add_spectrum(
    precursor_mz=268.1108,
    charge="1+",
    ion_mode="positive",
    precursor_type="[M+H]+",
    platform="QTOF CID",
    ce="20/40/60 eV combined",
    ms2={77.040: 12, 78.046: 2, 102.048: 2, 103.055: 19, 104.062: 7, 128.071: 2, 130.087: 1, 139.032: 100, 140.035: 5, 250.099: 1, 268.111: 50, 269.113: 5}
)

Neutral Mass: 267.1026
Formula: C14H18ClNO2
Rdbe: 6
Smiles: Cc1ccc(CN2CCC(C(=O)O)CC2)cc1Cl
